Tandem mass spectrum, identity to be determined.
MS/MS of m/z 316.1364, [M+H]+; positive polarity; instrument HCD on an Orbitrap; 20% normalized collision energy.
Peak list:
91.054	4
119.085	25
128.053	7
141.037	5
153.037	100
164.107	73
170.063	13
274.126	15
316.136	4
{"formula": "C18H21NO2S", "smiles": "CCC(C(=O)NCCc1ccc(C(C)=O)s1)c1ccccc1"}
